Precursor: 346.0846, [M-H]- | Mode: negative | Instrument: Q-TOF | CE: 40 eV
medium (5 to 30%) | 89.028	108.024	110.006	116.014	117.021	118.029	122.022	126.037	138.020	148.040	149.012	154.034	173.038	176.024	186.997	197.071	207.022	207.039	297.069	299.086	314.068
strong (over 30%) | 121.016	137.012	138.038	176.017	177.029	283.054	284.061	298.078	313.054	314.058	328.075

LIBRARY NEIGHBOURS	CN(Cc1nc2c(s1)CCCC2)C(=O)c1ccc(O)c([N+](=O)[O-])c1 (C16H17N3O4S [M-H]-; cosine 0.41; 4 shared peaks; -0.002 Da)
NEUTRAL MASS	347.0940
FORMULA	C16H17N3O4S
FRAGMENTS	314.058 C15H12N3O3S-; 283.054 C15H11N2O2S-; 138.038 C7H8NS-; 137.012 C6H3NO3-; 121.016 C6H3NO2-
RDBE	10
GROUPS	amide, phenol, nitro, benzene ring, thiazole
SMILES	CN(Cc1nc2c(s1)CCCC2)C(=O)c1cccc([N+](=O)[O-])c1O
